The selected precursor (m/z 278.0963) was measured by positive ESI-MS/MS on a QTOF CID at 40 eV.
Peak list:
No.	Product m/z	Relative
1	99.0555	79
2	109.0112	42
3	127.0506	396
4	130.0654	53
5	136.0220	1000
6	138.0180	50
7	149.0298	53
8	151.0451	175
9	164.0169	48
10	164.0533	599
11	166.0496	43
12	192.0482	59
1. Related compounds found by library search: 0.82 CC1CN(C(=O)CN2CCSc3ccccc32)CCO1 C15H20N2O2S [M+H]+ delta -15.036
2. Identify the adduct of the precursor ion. [M+H]+
3. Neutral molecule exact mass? 277.0885
4. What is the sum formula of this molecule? C13H15N3O2S
5. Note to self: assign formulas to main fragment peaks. 164.0533 C9H10NS+, 151.0451 C8H9NS+, 136.0220 C7H6NS+, 127.0506 C5H7N2O2+, 99.0555 C4H7N2O+
6. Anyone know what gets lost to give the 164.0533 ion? C4H6N2O2
7. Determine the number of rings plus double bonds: 8
8. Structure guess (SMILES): O=C(CN1CCSc2ccccc21)N1CCNC1=O
